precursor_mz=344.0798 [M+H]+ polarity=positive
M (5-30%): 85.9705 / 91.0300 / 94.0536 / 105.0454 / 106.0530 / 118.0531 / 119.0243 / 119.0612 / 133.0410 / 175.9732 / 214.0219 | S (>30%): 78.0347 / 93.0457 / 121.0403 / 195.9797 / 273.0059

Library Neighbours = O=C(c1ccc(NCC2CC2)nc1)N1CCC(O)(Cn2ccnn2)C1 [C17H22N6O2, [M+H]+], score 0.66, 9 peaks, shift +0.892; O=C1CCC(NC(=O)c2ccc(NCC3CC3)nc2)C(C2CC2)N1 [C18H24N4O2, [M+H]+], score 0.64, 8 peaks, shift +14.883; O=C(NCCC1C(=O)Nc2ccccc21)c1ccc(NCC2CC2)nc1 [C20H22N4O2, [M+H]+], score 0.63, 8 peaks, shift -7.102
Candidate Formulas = C10H13F4N5O2S (-0.2 ppm), C14H18Cl2F3NO (+2.2 ppm), C13H12F3N5OS (+3.1 ppm), C11H14F4N3O3P (+4.8 ppm), C8H18F4N3O3PS (-5.1 ppm); 92 CHNOPSFCl formulas within 10 ppm
Formula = C13H12F3N5OS
Groups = amide; pyridine; trifluoromethyl
Smiles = O=C(Nc1nnc(C(F)(F)F)s1)c1ccc(NCC2CC2)nc1
Name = 6-[(cyclopropylmethyl)amino]-N-[5-(trifluoromethyl)-1,3,4-thiadiazol-2-yl]pyridine-3-carboxamide
Instrument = Bruker timsTOF Pro 2
Collision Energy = 60 eV
Ccs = 179.3
